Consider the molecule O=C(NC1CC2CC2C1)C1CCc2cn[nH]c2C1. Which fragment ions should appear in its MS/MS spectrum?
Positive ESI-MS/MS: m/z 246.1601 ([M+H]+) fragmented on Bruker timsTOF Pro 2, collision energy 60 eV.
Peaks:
S (30-100%) at m/z 77.040 [C6H5+], 79.055 [C6H7+], 81.046 [C4H5N2+], 81.071 [C6H9+], 94.066 [C6H8N+], 121.077 [C7H9N2+].
M (5-30%) at m/z 80.050 [C5H6N+], 81.058 [C5H7N+], 93.057 [C6H7N+], 104.051 [C7H6N+], 105.046 [C6H5N2+], 106.053 [C6H6N2+].
